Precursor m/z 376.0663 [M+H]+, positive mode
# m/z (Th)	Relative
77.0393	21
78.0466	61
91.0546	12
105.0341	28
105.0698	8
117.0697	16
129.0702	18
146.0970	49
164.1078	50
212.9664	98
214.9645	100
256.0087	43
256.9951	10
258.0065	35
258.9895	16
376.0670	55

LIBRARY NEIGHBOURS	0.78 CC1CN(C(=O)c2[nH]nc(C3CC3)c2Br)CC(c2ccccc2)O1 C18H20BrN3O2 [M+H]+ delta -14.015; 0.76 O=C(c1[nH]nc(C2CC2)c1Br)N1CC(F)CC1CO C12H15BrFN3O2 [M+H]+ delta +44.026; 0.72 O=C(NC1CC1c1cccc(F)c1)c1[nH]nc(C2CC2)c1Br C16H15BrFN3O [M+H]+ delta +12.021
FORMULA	C17H18BrN3O2
SMILES	O=C(c1[nH]nc(C2CC2)c1Br)N1CCOC(c2ccccc2)C1
INSTRUMENT	Bruker timsTOF Pro 2
COLLISION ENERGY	20/40/60 eV combined
CCS	179.5
